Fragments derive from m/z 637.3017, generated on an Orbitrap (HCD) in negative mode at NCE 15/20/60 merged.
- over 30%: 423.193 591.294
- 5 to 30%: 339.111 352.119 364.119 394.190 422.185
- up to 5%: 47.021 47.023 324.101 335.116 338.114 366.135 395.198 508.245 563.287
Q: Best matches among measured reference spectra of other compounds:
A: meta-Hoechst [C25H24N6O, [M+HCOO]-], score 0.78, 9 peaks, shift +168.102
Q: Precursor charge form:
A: [M+HCOO]-
Q: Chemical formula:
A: C32H36N10O2
Q: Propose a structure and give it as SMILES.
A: CN1CCN(c2ccc3nc(-c4ccc5nc(-c6cccc(OCCCC(=O)NCCCN=[N+]=[N-])c6)[nH]c5c4)[nH]c3c2)CC1
Q: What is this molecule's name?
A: Targapremir-210
